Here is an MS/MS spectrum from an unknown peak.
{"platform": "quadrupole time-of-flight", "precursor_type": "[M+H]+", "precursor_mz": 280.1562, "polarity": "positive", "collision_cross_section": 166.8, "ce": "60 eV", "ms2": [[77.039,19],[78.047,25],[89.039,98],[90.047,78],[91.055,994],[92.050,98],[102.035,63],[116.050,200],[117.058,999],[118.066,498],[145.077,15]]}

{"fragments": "118.066 C8H8N+; 117.058 C8H7N+; 91.055 C7H7+", "formula": "C16H17N5", "rdbe": "11", "groups": "aniline nitrogen; benzene ring; pyridine", "smiles": "c1ncn(-c2ccc(CNc3cccc(C)n3)cc2C)n1"}
